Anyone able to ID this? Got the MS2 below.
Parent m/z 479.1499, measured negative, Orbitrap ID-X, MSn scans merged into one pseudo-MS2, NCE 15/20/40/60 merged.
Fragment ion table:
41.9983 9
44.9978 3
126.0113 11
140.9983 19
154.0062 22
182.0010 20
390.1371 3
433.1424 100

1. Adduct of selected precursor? [M+HCOO]-
2. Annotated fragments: 390.1371 C20H22ClFN3O2-; 126.0113 C6H5ClN-; 41.9983 CNO-
3. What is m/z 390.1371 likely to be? C20H22ClFN3O2-
4. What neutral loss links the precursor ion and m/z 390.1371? C2H3NO3
5. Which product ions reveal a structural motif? 41.9983 = cyanate
6. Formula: C21H24ClFN4O3
7. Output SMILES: CC1CN(Cc2ccc(F)cc2)CCN1C(=O)COc1ccc(Cl)cc1NC(N)=O
